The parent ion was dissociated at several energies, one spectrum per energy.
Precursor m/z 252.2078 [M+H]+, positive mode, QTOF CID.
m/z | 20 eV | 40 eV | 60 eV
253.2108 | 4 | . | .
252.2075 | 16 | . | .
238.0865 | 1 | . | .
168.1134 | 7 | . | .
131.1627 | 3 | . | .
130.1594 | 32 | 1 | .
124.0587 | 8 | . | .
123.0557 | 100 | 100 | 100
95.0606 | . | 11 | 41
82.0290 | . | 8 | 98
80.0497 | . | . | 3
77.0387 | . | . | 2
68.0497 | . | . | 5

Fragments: 130.1594 C8H20N+, 123.0557 C6H7N2O+, 95.0606 C5H7N2+, 82.0290 C4H4NO+
Formula: C14H25N3O
Smiles: CCC(CC)CN(CC)C(=O)c1nc(C)[nH]c1C
